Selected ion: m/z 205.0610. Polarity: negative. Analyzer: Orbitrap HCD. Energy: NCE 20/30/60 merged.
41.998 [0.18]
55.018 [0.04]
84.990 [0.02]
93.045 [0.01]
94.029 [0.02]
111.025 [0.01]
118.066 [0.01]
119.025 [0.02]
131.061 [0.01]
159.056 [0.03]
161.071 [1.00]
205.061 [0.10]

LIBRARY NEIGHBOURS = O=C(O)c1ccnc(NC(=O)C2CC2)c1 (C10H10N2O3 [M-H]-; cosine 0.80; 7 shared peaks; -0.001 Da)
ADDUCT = [M-H]-
FORMULA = C10H10N2O3
PRECURSOR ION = C10H9N2O3-
FRAGMENTS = 161.071 C9H9N2O-, 55.018 C3H3O-, 41.998 CNO-
SMILES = CC1(C(=O)O)CC(=O)N=C2C=CC=CN21
